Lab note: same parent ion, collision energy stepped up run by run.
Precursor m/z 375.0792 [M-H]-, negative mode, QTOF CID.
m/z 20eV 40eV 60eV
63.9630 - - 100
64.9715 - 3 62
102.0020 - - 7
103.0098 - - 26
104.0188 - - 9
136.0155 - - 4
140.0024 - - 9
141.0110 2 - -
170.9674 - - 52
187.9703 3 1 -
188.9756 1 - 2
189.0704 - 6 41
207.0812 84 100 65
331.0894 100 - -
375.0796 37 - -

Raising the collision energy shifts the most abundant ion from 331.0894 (C14H20ClN2O3S-) to 63.9630 (O2S-).
FRAGMENTS	331.0894 C14H20ClN2O3S-; 207.0812 C7H15N2O3S-; 189.0704 C7H13N2O2S-; 170.9674 C7H4ClOS-; 103.0098 C3H5NOS-; 64.9715 HO2S-; 63.9630 O2S-
FORMULA	C15H21ClN2O5S
SMILES	Cc1c(C(=O)O)cc(Cl)cc1S(=O)(=O)NC(C)CN1CCOCC1
